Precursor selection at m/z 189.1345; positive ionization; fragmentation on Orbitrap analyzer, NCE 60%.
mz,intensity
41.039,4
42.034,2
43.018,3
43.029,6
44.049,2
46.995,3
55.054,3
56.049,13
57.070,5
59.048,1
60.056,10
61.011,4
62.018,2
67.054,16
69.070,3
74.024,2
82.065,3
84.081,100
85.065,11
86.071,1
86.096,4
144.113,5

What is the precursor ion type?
[M+H]+
Exact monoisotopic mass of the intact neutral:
188.1273
Formula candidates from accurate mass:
C7H16N4O2 (-0.5 ppm)
What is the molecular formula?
C7H16N4O2
Ion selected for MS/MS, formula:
C7H17N4O2+
Can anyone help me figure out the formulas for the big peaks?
84.081 C5H10N+, 67.054 C5H7+, 56.049 C3H6N+
Which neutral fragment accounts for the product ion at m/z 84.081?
C2H7N3O2
Key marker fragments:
57.070 = butyl cation
Name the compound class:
Organic acids and derivatives > Carboxylic acids and derivatives > Amino acids, peptides, and analogues
Biosynthetic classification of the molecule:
Amino acids and Peptides / Small peptides / Aminoacids
Groups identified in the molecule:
carboxylic acid; primary amine; guanidine
Annotation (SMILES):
NC(N)=NCCCCC(N)C(=O)O
Common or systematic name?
L-Homoarginine
